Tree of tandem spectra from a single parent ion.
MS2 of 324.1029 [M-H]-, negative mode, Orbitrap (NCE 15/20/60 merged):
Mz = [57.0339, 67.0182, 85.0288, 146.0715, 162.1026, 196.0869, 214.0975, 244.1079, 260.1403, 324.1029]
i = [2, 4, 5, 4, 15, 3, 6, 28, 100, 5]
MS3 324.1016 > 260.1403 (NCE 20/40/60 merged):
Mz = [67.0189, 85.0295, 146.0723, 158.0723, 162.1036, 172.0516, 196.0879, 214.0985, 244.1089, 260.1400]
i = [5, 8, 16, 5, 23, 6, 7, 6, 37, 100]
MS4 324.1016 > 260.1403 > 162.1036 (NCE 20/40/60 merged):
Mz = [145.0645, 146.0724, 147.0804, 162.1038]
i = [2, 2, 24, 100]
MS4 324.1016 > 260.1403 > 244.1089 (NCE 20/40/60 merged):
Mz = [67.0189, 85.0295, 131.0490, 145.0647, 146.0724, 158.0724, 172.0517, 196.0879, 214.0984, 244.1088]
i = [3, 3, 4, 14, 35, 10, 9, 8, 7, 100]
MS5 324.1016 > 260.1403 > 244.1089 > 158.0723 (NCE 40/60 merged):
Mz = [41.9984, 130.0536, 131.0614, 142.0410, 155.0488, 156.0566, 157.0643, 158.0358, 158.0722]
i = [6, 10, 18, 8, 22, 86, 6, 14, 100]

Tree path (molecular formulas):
C14H18N3O4S- -(O2S)-> C14H18N3O2- -(C5H6O2)-> C9H12N3-
C14H18N3O4S- -(O2S)-> C14H18N3O2- -(CH4)-> C13H14N3O2-
Molecular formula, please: C14H19N3O4S. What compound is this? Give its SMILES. CN1c2cc(C)c(NC(=O)C3CCOC3)cc2N(C)S1(=O)=O.
